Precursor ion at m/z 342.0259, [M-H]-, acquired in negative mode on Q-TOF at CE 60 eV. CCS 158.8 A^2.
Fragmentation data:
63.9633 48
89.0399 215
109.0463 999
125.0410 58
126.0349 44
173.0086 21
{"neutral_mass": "343.0326", "formula": "C14H11F2NO5S", "smiles": "Cc1cc(S(=O)(=O)Nc2c(O)cccc2F)cc(C(=O)O)c1F", "name": "2-fluoro-5-[(2-fluoro-6-hydroxyphenyl)sulfamoyl]-3-methylbenzoic acid"}
